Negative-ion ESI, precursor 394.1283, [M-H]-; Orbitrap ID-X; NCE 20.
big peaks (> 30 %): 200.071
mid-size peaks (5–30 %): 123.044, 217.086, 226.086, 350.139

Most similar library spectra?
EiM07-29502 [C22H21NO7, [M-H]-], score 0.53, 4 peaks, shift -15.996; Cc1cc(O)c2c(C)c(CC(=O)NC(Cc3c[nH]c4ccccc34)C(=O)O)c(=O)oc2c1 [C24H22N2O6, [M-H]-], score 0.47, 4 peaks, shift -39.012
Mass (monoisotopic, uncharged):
395.1369
Formula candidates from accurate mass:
C12H27FNO10P (-0.2 ppm), C15H23F6NO2S (+0.5 ppm), C12H19F2N7O6 (-2.3 ppm), C15H26NO9P (+2.7 ppm), C22H21NO6 (-3.3 ppm); 64 CHNOPSFCl formulas within 5 ppm
Chemical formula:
C22H21NO6
Determine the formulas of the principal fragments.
350.139 C21H20NO4-; 226.086 C14H12NO2-; 217.086 C13H13O3-; 200.071 C12H10NO2-
What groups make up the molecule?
carboxylic acid, amide, methoxy, benzene ring
Give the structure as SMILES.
COc1ccc2c(C)c(CCC(=O)NC(C(=O)O)c3ccccc3)c(=O)oc2c1
Identity:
2-[3-(7-METHOXY-4-METHYL-2-OXO-2H-CHROMEN-3-YL)PROPANAMIDO]-2-PHENYLACETIC ACID
